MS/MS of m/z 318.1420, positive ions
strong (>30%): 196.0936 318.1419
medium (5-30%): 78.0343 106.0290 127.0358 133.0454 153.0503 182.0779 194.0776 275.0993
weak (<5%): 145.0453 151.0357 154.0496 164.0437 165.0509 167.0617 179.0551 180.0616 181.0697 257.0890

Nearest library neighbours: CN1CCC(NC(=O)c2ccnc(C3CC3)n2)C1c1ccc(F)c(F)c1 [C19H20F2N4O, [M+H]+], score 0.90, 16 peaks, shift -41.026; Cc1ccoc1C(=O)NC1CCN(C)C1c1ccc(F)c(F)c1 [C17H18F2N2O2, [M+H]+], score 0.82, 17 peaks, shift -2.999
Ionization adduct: [M+H]+
What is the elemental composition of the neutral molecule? C17H17F2N3O
Structural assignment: C1(c2ccc(F)c(F)c2)C(NC(=O)c2ccccn2)CCN1C
Instrument: Bruker timsTOF Pro 2
Energy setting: stepped 20/40/60 eV
Collision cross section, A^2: 175.0
